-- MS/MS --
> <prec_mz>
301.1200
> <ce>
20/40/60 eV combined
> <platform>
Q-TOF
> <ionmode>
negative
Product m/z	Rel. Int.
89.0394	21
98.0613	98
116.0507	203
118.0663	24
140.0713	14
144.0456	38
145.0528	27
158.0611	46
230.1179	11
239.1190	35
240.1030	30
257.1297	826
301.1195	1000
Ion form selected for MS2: [M-H]-
Provide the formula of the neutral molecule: C16H18N2O4
What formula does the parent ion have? C16H17N2O4-
Exercise: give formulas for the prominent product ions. 257.1297 C15H17N2O2-, 116.0507 C8H6N-, 98.0613 C5H8NO-
Characteristic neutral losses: CO2 (carbon dioxide) to 257.1297
Which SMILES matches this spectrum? O=C(O)c1ccc2c(c1)CN(C(=O)CN1CCCCC1=O)C2
